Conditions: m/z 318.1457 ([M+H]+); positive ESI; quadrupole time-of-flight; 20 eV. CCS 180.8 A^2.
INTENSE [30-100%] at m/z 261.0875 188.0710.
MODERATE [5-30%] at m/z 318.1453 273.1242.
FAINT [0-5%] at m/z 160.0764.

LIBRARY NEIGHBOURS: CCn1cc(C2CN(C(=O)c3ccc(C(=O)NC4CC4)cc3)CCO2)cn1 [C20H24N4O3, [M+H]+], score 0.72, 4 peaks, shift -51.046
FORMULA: C16H19N3O4
NEUTRAL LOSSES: CH3NO (formamide (or NH3 + CO)) to 273.1242
GROUPS: amide, benzene ring, morpholine
SMILES: O=C(c1ccc(C(=O)NC2CC2)cc1)N1CCOC(C(N)=O)C1
